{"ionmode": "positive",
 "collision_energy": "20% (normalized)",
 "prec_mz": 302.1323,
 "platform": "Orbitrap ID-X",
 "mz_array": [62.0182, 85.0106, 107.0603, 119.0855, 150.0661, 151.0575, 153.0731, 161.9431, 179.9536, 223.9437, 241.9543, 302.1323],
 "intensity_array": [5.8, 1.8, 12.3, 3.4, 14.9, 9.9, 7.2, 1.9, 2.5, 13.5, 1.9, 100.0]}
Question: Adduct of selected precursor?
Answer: [M+H]+
Question: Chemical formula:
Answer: C16H19N3OS
Question: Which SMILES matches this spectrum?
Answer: O=C(NCCc1cncnc1)C1(c2cccs2)CCCC1
